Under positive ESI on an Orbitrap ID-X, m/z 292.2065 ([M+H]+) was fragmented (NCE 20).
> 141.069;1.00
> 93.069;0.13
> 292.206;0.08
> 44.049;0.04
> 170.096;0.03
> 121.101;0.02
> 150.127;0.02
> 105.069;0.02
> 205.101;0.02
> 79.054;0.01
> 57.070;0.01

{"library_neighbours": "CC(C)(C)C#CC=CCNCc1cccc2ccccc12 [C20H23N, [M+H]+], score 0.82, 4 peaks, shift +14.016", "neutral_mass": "291.1987", "candidate_formulas": "C21H25N (+1.8 ppm), C18H26FNO (-2.1 ppm), C11H23F2N7 (+3.2 ppm), C13H29N3O2S (+4.0 ppm)", "formula": "C21H25N", "class": "Benzenoids / Naphthalenes", "smiles": "CN(CC=CC#CC(C)(C)C)Cc1cccc2ccccc12", "name": "terbinafine"}
